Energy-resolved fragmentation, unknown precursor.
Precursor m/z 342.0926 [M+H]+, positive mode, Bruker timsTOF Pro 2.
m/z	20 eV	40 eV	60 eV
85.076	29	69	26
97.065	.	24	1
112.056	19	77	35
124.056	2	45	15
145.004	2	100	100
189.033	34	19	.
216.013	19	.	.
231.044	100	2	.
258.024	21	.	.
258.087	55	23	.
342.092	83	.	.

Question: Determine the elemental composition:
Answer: C14H16FN3O4S
Question: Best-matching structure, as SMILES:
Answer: c1c(F)cccc1NC(=O)CS(=O)(=O)Cc1nc(CCC)no1
